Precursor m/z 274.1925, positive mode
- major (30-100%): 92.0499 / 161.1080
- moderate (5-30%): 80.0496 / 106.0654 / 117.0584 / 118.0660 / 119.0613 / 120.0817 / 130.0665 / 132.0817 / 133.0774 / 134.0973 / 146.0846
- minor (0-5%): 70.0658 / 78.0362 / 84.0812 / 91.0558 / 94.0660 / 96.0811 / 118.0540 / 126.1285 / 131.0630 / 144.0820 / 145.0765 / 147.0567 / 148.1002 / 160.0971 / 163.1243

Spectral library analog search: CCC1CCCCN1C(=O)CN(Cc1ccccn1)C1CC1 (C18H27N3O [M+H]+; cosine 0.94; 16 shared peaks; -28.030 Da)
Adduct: [M+H]+
Molecular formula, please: C16H23N3O
Fragmentation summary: 161.1080 C10H13N2+, 146.0846 C9H10N2+, 132.0817 C9H10N+, 130.0665 C9H8N+, 119.0613 C7H7N2+, 117.0584 C8H7N+, 106.0654 C7H8N+, 92.0499 C6H6N+
Double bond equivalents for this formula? 7
Substructures: amide, tertiary amine, pyridine, piperidine
Assigned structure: O=C(CN(Cc1ccccn1)C1CC1)N1CCCCC1
What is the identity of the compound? 2-{cyclopropyl[(pyridin-2-yl)methyl]amino}-1-(piperidin-1-yl)ethan-1-one
Instrument: Bruker timsTOF Pro 2
Collision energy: 40 eV
